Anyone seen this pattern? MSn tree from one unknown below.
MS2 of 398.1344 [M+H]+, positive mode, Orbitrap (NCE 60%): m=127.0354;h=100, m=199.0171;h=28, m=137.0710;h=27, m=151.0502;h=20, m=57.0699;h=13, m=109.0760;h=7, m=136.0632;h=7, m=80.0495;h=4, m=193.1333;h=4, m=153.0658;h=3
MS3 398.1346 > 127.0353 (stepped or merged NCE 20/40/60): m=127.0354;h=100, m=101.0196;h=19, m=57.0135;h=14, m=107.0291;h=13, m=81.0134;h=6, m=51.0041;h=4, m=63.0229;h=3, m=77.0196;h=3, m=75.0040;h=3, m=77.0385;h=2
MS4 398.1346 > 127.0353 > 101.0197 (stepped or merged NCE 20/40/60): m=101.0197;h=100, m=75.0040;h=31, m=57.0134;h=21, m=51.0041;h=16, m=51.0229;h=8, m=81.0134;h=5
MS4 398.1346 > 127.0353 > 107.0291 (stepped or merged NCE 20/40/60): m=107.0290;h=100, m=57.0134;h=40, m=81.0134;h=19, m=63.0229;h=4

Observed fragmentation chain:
C18H22F2N3O3S+ -(C11H17N3O3S)-> C7H5F2+ -(C2H2)-> C5H3F2+
C18H22F2N3O3S+ -(C11H17N3O3S)-> C7H5F2+ -(FH)-> C7H4F+
MolecularFormula: C18H21F2N3O3S. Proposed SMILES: CC(C)CN1CCn2cc(S(=O)(=O)NCc3ccc(F)cc3F)cc2C1=O.
